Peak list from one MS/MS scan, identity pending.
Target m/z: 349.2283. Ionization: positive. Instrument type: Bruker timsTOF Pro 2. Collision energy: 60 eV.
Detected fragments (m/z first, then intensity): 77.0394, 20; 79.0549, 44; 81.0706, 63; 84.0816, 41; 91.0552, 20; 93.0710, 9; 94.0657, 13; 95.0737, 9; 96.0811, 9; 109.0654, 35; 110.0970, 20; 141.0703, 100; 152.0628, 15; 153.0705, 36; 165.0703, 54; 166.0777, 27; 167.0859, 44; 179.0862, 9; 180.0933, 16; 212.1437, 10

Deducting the [M+H]+ adduct from the precursor gives 349.2283 - 1.0073 = 348.2210 Da.
10 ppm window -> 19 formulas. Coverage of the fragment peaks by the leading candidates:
C20H29FN2O2 -0.8 ppm, 66%
C23H28N2O +2.5 ppm, 100%
C16H25FN8 +6.9 ppm, 84%
C20H32N2OS -7.2 ppm, 66%
Top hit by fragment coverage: C23H28N2O [+2.5 ppm, RDBE 11]
Assigned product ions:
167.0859 C13H11+, loss of C10H18N2O
166.0777 C13H10+, loss of C10H19N2O
165.0703 C13H9+, loss of C10H20N2O
153.0705 C12H9+, loss of C11H20N2O
141.0703 C11H9+, loss of C12H20N2O
109.0654 C7H9O+, loss of C16H20N2
84.0816 C5H10N+, loss of C18H19NO; tetrahydropyridinium (piperidine type)
81.0706 C6H9+, loss of C17H20N2O
79.0549 C6H7+, loss of C17H22N2O
Q: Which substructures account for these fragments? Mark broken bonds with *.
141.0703 *C(*)c1cccc2ccccc12
Best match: O=C(C1CC12CCNCC2)N1CCC(c2cccc3ccccc23)CC1 [C23H28N2O]
